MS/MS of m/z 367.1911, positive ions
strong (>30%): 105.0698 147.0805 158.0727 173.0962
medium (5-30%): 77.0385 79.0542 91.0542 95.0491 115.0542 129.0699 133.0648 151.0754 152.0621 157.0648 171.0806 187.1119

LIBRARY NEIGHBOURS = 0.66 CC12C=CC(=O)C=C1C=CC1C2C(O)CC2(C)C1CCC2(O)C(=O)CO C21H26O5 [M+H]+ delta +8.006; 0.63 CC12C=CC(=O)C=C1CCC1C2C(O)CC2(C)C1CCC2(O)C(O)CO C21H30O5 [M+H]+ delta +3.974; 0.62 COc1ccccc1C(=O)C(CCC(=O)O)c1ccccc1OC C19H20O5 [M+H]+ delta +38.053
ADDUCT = [M+H]+
NEUTRAL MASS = 366.1831
FORMULA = C23H26O4
SMILES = CC(=O)OCC(=O)C1=CCC2C3CCC4=CC(=O)C=CC4(C)C3=CCC12C
INSTRUMENT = Orbitrap ID-X, MSn scans merged into one pseudo-MS2
COLLISION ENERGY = merged NCE 20/30/40/60
